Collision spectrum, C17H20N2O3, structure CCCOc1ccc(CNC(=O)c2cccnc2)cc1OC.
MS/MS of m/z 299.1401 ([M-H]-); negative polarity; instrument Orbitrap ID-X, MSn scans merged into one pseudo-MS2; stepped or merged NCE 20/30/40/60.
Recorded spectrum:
above 30% of base peak at m/z 299.140, 135.032, 241.062.
5-30% at m/z 150.055, 134.025, 107.038.
below 5% at m/z 169.077, 78.035, 240.054, 197.072, 106.030, 213.067, 41.998, 223.051.
